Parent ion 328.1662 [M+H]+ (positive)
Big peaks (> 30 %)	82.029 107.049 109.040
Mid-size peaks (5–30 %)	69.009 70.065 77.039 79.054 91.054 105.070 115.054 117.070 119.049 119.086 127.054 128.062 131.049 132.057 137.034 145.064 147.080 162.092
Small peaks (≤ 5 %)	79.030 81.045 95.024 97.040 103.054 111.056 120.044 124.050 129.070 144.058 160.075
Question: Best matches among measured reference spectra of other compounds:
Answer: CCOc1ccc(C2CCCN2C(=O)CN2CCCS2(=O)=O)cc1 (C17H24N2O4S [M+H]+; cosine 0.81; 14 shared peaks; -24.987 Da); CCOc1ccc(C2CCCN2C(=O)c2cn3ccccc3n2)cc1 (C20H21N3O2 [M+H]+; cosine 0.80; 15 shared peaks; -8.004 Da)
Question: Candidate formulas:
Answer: C13H24F3N3OS (-0.9 ppm), C18H21N3O3 (+1.9 ppm), C15H22F5NO (-9.9 ppm); 36 CHNOPSFCl formulas within 10 ppm
Question: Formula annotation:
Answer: C18H21N3O3
Question: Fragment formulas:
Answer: 162.092 C10H12NO+; 147.080 C10H11O+; 132.057 C7H6N3+; 109.040 C5H5N2O+; 107.049 C7H7O+; 91.054 C7H7+; 82.029 C4H4NO+; 77.039 C6H5+
Question: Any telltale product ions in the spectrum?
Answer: 91.054 = benzyl/tropylium, 77.039 = phenyl, 70.065 = pyrrolinium (proline/pyrrolidine immonium)
Question: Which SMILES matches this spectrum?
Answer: CCOc1ccc(C2CCCN2C(=O)Cn2cccnc2=O)cc1
Question: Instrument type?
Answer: Bruker timsTOF Pro 2
Question: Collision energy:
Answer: 60 eV
Question: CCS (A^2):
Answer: 185.1
